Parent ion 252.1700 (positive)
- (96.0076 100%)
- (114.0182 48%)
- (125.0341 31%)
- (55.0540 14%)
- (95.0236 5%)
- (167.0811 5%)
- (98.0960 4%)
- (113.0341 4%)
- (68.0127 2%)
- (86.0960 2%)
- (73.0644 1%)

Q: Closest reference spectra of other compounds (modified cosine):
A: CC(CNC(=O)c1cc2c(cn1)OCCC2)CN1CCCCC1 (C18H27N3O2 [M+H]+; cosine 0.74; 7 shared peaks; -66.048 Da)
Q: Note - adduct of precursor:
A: [M+H]+
Q: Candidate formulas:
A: C8H22ClN7 (+0.8 ppm), C13H21N3O2 (-2.6 ppm)
Q: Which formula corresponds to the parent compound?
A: C13H21N3O2
Q: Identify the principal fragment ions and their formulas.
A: 167.0811 C8H11N2O2+, 125.0341 C5H5N2O2+, 113.0341 C4H5N2O2+, 98.0960 C6H12N+, 96.0076 C4H2NO2+, 95.0236 C4H3N2O+, 55.0540 C4H7+
Q: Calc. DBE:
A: 5
Q: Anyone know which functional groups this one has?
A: amide; tertiary amine; piperidine
Q: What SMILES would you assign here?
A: CC(CNC(=O)c1cocn1)CN1CCCCC1
Q: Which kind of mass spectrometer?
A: Orbitrap ID-X
Q: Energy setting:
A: 60% (normalized)
